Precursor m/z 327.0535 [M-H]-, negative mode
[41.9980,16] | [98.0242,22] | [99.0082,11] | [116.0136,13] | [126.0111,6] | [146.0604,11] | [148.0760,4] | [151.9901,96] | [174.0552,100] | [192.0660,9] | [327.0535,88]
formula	C17H13ClN2O3
rdbe	12
smiles	O=C(Nc1ccc(Cl)cc1)c1ccc(N2C(=O)CCC2=O)cc1
instrument	Orbitrap ID-X
collision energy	NCE 45
